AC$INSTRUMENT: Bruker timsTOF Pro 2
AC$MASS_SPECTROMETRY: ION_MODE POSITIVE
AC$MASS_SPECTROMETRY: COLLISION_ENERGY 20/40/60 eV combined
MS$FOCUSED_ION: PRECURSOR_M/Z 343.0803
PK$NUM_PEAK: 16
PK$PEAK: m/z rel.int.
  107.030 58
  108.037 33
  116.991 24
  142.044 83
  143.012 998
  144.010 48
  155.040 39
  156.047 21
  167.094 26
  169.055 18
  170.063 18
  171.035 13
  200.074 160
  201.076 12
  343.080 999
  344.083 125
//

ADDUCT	[M+H]+
FORMULA	C14H16ClFN4OS
SMILES	Cn1c(SCc2c(F)cccc2Cl)nnc1N1CCOCC1
